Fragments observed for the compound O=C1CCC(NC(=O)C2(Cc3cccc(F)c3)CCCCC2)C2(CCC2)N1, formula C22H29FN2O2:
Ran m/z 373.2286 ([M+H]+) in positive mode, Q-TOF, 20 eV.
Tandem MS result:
abundant (> 30 %):
155.118, 191.124, 373.229
less abundant (5–30 %):
109.045, 123.061, 138.092
